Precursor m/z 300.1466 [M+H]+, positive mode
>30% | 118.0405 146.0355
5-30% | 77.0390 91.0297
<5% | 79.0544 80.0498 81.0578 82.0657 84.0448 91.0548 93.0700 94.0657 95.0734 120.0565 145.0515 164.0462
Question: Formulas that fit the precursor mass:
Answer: C9H23Cl2N7 (+0.4 ppm), C7H19ClFN9O (+2.7 ppm), C15H17N5O2 (+3.7 ppm), C10H17F4N5O (+8.0 ppm); 26 CHNOPSFCl formulas within 10 ppm
Question: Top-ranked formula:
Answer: C15H17N5O2
Question: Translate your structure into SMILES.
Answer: O=C1CCC(NC(=O)c2cn3cccnc3n2)C(C2CC2)N1
Question: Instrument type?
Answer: Bruker timsTOF Pro 2
Question: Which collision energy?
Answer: 60 eV
Question: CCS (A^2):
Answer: 176.4
